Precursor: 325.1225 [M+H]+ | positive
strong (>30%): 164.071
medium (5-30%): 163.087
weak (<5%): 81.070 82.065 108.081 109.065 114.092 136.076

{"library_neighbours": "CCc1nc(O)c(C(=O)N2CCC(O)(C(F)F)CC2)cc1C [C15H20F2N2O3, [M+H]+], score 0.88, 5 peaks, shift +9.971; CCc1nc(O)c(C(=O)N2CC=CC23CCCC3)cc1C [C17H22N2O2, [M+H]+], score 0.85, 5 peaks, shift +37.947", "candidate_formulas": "C15H20N2O4S (+2.6 ppm), C13H22F2N2OS2 (+3.3 ppm), C14H22ClFO5 (+3.8 ppm), C13H22FO6P (+4.4 ppm), C19H12N6 (+8.9 ppm); 60 CHNOPSFCl formulas within 10 ppm", "formula": "C15H20N2O4S", "fragments": "164.071 C9H10NO2+, 163.087 C9H11N2O+, 109.065 C7H9O+, 108.081 C7H10N+, 81.070 C6H9+", "smiles": "C1C(C2CS(=O)(=O)C2)CN1C(=O)c1cc(C)c(CC)nc1O", "instrument": "Bruker timsTOF Pro 2", "collision_energy": "40 eV", "ccs": "176.3"}
